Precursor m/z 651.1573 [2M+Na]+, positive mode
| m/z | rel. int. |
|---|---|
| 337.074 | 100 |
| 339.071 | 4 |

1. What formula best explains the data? C15H14N4O2S
2. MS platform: Bruker timsTOF Pro 2
3. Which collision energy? 20/40/60 eV combined
4. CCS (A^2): 240.4
